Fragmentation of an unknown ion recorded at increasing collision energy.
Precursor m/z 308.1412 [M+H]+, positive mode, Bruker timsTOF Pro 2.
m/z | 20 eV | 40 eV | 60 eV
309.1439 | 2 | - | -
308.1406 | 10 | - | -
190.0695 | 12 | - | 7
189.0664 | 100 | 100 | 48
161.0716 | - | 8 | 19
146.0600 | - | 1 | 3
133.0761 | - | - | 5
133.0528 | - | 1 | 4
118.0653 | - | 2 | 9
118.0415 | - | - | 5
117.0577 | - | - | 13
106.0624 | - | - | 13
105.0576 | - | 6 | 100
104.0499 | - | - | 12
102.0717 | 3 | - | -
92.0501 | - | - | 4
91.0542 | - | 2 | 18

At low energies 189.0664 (C10H9N2O2+) dominates the spectrum; 105.0576 (C7H7N+) does so at high energies.
{"fragments": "189.0664 C10H9N2O2+, 117.0577 C8H7N+, 105.0576 C7H7N+, 104.0499 C7H6N+", "formula": "C15H18FN3O3", "name": "1-{4-[(2S,4S)-4-fluoro-2-(hydroxymethyl)pyrrolidine-1-carbonyl]phenyl}imidazolidin-2-one", "smiles": "O=C1NCCN1c1ccc(C(=O)N2CC(F)CC2CO)cc1"}
